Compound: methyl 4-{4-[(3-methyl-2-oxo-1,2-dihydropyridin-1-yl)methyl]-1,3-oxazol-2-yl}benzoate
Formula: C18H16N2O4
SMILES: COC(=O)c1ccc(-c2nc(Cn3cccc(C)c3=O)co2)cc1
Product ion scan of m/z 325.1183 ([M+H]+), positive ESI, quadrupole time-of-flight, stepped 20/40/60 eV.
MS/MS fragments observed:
strong (>30%): 144.0811 216.0661 325.1186
medium (5-30%): 77.0385 91.0544 103.0544 115.0545 117.0696 128.0504 143.0733 156.0447 161.0603 188.0711
weak (<5%): 101.0387 127.0543 146.0604 162.0582
